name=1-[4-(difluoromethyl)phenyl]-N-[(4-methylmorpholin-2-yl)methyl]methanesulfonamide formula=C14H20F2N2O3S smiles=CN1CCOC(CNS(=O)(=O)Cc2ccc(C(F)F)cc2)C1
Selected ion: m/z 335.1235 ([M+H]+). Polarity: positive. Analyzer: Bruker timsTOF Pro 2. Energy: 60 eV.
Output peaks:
m/z 75.0237 I 22; m/z 91.0547 I 999 "C7H7+"; m/z 100.0762 I 34 "C5H10NO+"; m/z 101.0391 I 116 "C8H5+"; m/z 121.0453 I 77 "C8H6F+"; m/z 141.0516 I 582 "C8H7F2+".
Ion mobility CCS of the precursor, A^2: 164.3
